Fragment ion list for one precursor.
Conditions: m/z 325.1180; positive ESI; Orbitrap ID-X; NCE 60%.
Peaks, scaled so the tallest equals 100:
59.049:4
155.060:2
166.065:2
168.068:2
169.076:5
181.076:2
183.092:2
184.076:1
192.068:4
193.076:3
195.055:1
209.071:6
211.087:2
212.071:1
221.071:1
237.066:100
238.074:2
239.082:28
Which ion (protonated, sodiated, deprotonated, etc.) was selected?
[M+H]+
Composition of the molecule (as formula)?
C18H16N2O4
Compound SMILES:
CC(C)(Oc1cc2c(cc1-c1cncc(C#N)c1)CCO2)C(=O)O
Compound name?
2-{[5-(5-cyanopyridin-3-yl)-2,3-dihydro-1-benzofuran-6-yl]oxy}-2-methylpropanoic acid
